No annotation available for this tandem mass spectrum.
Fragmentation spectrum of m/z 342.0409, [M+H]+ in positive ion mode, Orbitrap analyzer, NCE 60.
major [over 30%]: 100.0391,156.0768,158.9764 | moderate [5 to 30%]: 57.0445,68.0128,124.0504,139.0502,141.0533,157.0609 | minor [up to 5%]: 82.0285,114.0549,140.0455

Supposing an [M+H]+ ion, M works out to 342.0409 - 1.0073 = 341.0336 Da.
Candidates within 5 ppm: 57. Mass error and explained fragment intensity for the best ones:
C14H13Cl2N3O3 +0.7 ppm, 100%
C9H10ClF2N5O5 -0.7 ppm, 100%
C13H13ClN3O4P +1.2 ppm, 100%
Fragment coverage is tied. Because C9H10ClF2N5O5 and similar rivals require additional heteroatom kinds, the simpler C14H13Cl2N3O3 is chosen (+0.7 ppm; RDBE 9).
Observed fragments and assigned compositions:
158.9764 C7H5Cl2+, loss of C7H9N3O3
156.0768 C6H10N3O2+, loss of C8H4Cl2O
141.0533 C5H7N3O2+, loss of C9H7Cl2O
139.0502 C6H7N2O2+, loss of C8H7Cl2NO
124.0504 C5H6N3O+, loss of C9H8Cl2O2
Verdict: COc1cc(OC)nc(NC(=O)Cc2c(Cl)cccc2Cl)n1 (formula C14H13Cl2N3O3).
